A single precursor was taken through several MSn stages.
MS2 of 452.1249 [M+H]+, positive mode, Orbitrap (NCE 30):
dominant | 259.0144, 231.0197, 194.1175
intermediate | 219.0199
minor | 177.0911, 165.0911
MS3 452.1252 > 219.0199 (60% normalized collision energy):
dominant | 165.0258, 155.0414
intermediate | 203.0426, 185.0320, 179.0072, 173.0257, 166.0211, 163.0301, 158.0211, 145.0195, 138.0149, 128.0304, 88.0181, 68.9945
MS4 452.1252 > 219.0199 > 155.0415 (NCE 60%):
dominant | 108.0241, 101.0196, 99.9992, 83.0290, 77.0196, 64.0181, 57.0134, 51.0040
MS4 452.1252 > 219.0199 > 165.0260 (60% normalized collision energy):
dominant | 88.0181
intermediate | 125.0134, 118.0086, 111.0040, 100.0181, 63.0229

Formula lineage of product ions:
C21H21F3N3O3S+ -(C13H15NO3)-> C8H6F3N2S+ -(FH3S)-> C8H3F2N2+
{"formula": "C21H20F3N3O3S", "smiles": "COc1cc2c(cc1OC)CN(C(=O)CSc1nc(C)cc(C(F)(F)F)c1C#N)CC2"}
